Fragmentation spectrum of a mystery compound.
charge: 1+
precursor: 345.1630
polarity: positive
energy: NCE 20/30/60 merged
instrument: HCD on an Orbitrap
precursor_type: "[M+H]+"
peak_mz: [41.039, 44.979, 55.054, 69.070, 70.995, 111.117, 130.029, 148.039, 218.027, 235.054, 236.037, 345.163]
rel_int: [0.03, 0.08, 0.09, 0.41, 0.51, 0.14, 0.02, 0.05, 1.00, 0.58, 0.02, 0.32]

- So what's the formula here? C19H24N2O2S
- Top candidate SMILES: C(NC1CCCCC1(C)C)c1csc(-c2cccc(C(=O)O)c2)n1
